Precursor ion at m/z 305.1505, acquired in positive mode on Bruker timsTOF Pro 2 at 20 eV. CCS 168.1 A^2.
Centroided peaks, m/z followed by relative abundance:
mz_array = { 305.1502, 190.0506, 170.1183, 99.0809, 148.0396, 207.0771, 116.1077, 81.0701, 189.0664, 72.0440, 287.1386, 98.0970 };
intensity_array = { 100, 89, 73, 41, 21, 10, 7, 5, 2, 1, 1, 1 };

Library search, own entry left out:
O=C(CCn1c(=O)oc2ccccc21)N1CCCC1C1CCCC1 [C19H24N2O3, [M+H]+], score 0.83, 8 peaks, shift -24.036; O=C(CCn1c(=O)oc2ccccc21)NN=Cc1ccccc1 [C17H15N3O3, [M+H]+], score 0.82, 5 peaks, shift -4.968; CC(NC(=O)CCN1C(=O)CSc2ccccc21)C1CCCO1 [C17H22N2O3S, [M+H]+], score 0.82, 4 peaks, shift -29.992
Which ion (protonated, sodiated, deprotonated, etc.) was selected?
[M+H]+
Chemical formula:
C16H20N2O4
Structure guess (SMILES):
c12ccccc1oc(=O)n2CCC(=O)NC(C)C1CCCO1
